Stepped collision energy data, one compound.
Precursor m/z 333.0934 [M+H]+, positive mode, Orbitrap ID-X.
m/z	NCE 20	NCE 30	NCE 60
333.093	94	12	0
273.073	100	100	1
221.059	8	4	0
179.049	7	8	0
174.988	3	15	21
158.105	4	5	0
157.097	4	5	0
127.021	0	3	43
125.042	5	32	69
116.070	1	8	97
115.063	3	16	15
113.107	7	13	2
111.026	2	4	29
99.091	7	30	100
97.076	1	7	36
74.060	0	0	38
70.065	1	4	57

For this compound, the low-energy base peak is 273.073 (C11H17N2O2S2+) and the high-energy base peak is 99.091 (C5H11N2+).
What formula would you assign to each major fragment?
273.073 C11H17N2O2S2+, 174.988 C6H7O2S2+, 116.070 C5H10NO2+, 115.063 C5H9NO2+, 113.107 C6H13N2+, 111.026 C6H7S+, 99.091 C5H11N2+, 97.076 C5H9N2+
What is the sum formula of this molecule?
C13H20N2O4S2
Which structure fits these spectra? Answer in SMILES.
c1(C)cc(C)sc1S(=O)(=O)N1CCN(CCC(=O)O)CC1
